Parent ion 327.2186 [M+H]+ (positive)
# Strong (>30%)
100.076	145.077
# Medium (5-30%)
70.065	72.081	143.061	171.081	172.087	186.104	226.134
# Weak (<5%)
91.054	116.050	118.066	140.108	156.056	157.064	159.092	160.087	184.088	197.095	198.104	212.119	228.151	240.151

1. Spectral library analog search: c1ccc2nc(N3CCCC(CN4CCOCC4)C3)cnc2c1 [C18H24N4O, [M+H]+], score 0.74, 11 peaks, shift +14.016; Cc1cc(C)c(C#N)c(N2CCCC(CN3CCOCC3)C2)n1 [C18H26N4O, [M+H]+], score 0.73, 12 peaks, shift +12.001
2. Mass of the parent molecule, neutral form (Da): 326.2107
3. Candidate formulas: C19H26N4O (+2.0 ppm), C9H24F2N10O (+3.3 ppm), C15H32ClFN2O2 (-7.1 ppm); 20 CHNOPSFCl formulas within 10 ppm
4. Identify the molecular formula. C19H26N4O
5. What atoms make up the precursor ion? C19H27N4O+
6. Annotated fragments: 186.104 C11H12N3+; 145.077 C9H9N2+; 100.076 C5H10NO+
7. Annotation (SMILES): Cc1cccc2c(N3CCCC(CN4CCOCC4)C3)ncnc12
8. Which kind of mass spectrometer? Bruker timsTOF Pro 2
9. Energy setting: 60 eV
10. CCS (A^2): 176.1
